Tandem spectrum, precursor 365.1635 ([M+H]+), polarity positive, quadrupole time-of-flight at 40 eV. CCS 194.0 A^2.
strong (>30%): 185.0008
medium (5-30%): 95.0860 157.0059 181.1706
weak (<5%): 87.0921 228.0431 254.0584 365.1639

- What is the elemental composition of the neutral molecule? C19H25ClN2O3
- Compound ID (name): 4-(4-{bicyclo[2.2.1]heptan-2-yl}piperazine-1-carbonyl)-2-chloro-6-methoxyphenol
- Report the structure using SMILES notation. COc1cc(C(=O)N2CCN(C3CC4CCC3C4)CC2)cc(Cl)c1O
